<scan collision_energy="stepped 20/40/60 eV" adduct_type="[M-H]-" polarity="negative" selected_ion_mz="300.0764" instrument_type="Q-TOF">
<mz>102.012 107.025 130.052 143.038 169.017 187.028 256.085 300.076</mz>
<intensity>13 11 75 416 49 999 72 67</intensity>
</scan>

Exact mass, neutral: 301.0829
Losses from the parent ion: CO2 (carbon dioxide) to 256.085
What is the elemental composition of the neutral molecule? C12H16ClN3O4
Degrees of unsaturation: 6
Molecular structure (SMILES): Cc1nn(CC(=O)N2CCOCC2C(=O)O)c(C)c1Cl
